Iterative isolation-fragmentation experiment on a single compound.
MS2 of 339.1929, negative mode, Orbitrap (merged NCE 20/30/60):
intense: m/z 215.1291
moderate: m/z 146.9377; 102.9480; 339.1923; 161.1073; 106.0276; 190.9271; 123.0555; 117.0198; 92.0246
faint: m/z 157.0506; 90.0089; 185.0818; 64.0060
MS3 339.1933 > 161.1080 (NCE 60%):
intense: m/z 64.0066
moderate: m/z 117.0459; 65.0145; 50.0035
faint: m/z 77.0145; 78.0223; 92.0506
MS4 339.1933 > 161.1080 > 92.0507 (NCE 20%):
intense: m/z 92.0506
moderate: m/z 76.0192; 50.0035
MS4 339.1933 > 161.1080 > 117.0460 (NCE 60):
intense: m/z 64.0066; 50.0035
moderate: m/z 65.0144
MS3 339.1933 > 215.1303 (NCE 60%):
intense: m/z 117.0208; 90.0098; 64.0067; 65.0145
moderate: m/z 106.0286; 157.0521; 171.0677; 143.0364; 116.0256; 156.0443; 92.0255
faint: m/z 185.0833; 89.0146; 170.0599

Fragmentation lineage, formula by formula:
C18H23N6O- -(C6H8N2O)-> C12H15N4-
What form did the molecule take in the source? [M-H]-. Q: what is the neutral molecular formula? C18H24N6O. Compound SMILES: CCCC(CCC)C(=O)Nc1c(C#N)cnn1-c1nc(C)cc(C)n1.
